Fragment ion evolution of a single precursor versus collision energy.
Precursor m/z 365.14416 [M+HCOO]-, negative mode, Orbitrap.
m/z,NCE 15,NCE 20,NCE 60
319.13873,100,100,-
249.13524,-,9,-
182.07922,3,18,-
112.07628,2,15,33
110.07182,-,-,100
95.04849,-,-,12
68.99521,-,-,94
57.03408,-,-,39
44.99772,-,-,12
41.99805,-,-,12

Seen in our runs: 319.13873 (C13H18F3N4O2-) tops the low-energy scan, 110.07182 (C5H8N3-) tops the high-energy scan.
1. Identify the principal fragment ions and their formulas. 319.13873 C13H18F3N4O2-; 112.07628 C6H10NO-; 110.07182 C5H8N3-; 95.04849 C4H5N3-; 68.99521 CF3-; 57.03408 C3H5O-; 41.99805 CNO-
2. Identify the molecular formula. C13H19F3N4O2
3. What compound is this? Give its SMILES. Cc1cc(NC(=O)N2CCCC(O)(C(F)(F)F)CC2)n(C)n1
